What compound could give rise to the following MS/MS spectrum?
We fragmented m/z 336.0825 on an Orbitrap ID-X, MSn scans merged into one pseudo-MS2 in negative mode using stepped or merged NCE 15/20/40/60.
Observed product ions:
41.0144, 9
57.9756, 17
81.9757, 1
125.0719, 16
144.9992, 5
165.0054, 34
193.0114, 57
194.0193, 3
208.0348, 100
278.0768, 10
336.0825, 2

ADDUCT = [M-H]-
FORMULA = C15H16FN3O3S
GROUPS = carboxylic acid, thioether, benzene ring, aryl fluoride
SMILES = O=C(O)CSc1nnc(-c2ccc(F)cc2)n1CC1CCCO1
